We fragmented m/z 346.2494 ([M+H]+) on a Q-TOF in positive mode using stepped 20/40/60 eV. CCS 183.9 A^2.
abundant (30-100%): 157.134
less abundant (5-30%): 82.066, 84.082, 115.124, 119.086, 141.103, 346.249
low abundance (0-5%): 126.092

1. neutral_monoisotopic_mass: 345.2416
2. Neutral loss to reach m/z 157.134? C12H15NO
3. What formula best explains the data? C20H31N3O2
4. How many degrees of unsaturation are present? 7
5. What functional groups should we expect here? amide; urea; benzene ring; pyrrolidine
6. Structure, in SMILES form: CC(=O)N1CCC(CN(C)C(=O)NC(C)Cc2cc(C)cc(C)c2)C1
